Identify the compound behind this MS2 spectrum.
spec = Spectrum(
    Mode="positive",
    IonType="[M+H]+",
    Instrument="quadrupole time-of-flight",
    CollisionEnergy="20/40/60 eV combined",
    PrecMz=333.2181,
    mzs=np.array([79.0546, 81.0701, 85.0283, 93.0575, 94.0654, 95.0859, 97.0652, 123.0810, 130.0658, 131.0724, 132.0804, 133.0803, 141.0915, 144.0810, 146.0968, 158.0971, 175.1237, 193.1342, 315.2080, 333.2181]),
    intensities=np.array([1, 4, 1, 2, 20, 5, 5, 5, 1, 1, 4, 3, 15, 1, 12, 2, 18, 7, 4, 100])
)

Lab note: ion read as [M+H]+, so M = 333.2181 - 1.0073 = 332.2108 Da.
Formula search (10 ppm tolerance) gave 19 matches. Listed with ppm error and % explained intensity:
C19H28N2O3 +2.5 ppm, 91%
C17H25FN6 -5.0 ppm, 59%
C13H29N6O2P +5.6 ppm, 57%
Only C19H28N2O3 explains m/z 141.0915, assigning it to C8H13O2+; C17H25FN6 does not.
Fragment-based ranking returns C19H28N2O3; error = +2.5 ppm, RDBE = 7.
Which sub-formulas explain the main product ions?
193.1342 C11H17N2O+, loss of C8H12O2
175.1237 C11H15N2+, loss of C8H14O3
146.0968 C10H12N+, loss of C9H17NO3
141.0915 C8H13O2+, loss of C11H16N2O
94.0654 C6H8N+, loss of C13H21NO3
These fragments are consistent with 1-{4-hydroxy-4-[(pyridin-4-yl)methyl]piperidin-1-yl}-3-(oxan-2-yl)propan-1-one, C19H28N2O3 (O=C(CCC1CCCCO1)N1CCC(O)(Cc2ccncc2)CC1).
